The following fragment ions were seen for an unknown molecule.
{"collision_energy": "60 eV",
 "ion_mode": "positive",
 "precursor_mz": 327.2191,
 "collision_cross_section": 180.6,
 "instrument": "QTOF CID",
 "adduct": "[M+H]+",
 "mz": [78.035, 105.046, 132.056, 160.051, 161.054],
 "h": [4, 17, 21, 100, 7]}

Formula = C19H26N4O
Smiles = Cc1ccn2ncc(C(=O)N3CCCC4(CCCCC4)CC3)c2n1
